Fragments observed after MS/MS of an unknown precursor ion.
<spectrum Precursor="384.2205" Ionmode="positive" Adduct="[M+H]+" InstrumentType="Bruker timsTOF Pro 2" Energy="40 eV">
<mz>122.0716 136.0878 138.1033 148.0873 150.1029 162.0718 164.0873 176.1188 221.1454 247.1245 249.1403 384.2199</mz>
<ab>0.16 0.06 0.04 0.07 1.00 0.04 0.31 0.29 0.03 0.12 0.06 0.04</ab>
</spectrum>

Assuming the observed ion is [M+H]+, M is 384.2205 - 1.0073 = 383.2132 Da.
formula_candidates=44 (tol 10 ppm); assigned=C21H26FN5O; error=+2.8 ppm; rdbe=11
Annotated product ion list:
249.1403 C14H18FN2O+, loss of C7H9N3
247.1245 C14H16FN2O+, loss of C7H11N3
176.1188 C10H14N3+, loss of C11H13FN2O
164.0873 C10H11FN+, loss of C11H16N4O
150.1029 C8H12N3+, loss of C13H15FN2O
148.0873 C8H10N3+, loss of C13H17FN2O
122.0716 C6H8N3+, loss of C15H19FN2O
Output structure Cc1ccc(N2CCCN(C3CCCN(c4ccccc4F)C3=O)CC2)nn1, formula C21H26FN5O.
